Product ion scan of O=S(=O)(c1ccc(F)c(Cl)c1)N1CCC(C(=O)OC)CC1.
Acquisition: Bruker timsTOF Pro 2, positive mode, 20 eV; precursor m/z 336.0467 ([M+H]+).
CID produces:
m/z  rel_int  Annotation
276.0262  1.000  C11H12ClFNO2S+
304.0212  0.333  C12H12ClFNO3S+
221.9791  0.332  C7H6ClFNO2S+
336.0475  0.171  C13H16ClFNO4S+
192.9531  0.050  C6H3ClFO2S+
82.0659  0.025  C5H8N+
143.0941  0.024  C7H13NO2+
142.0882  0.024  C7H12NO2+
Collision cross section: 166.6
